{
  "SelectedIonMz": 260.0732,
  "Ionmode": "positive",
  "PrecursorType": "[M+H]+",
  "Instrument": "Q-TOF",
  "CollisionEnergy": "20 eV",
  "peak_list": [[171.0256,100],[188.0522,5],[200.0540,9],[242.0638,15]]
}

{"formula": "C11H11F2NO4", "smiles": "O=C(O)CCNC(=O)c1cccc(OC(F)F)c1"}
